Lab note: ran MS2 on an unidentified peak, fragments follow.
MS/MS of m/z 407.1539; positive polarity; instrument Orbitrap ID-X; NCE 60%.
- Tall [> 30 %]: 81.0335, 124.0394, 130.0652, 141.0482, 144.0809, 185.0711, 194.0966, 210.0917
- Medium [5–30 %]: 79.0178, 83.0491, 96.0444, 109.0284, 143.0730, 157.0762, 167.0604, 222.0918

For [M+H]+ the neutral molecule weighs 407.1539 - 1.0073 = 406.1466.
Candidates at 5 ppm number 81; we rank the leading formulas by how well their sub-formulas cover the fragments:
C22H22N4O2S +0.7 ppm, 100%
C21H24ClFN2O3 +1.7 ppm, 100%
C19H23FN4O3S -2.1 ppm, 100%
Result: C22H22N4O2S (+0.7 ppm, RDBE 14). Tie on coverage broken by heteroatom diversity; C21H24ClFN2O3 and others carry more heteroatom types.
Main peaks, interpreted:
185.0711 C11H9N2O+, loss of C11H14N2OS
144.0809 C10H10N+, loss of C12H13N3O2S
130.0652 C9H8N+, loss of C13H15N3O2S; indolylmethyl (quinolinium)
124.0394 C6H6NO2+, loss of C16H17N3S
81.0335 C5H5O+, loss of C17H18N4OS
ID: Cc1cc(C)nc(SCc2ccc(C(=O)NCCc3c[nH]c4ccccc34)o2)n1  FORMULA: C22H22N4O2S
